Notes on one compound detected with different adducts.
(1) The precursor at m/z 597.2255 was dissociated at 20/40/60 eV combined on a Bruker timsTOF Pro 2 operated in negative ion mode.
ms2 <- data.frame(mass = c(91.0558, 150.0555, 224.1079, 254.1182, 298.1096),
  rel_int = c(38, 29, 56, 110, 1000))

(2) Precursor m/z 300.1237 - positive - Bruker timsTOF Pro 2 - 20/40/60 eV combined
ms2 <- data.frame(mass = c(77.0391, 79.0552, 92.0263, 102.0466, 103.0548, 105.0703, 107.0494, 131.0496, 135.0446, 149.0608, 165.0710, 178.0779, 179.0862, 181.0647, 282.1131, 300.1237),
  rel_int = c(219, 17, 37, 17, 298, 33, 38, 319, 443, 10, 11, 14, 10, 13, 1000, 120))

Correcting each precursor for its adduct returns 299.1164 from 597.2255 as [2M-H]-; 299.1164 from 300.1237 as [M+H]+.
Q: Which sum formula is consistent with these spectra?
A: C17H17NO4
Q: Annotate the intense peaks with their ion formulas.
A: from the [M+H]+ precursor, 282.1131 C17H16NO3+; 135.0446 C8H7O2+; 131.0496 C9H7O+; 103.0548 C8H7+; 77.0391 C6H5+
Q: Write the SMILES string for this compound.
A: COc1ccc(C(=O)NCCc2cccc(C(=O)O)c2)cc1
